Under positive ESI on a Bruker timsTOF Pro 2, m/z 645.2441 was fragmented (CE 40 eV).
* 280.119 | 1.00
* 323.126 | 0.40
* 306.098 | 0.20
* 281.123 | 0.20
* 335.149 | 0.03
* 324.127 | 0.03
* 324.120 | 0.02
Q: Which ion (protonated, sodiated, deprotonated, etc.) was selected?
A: [2M+H]+
Q: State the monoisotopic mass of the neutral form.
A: 322.1178
Q: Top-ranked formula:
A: C16H14N6O2
Q: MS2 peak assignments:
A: 323.126 C16H15N6O2+; 306.098 C16H12N5O2+; 280.119 C15H14N5O+
Q: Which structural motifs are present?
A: amide, urea, benzene ring
Q: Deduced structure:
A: NC(=O)Nc1cccc(C(=O)Nc2cccc(-c3nnc[nH]3)c2)c1
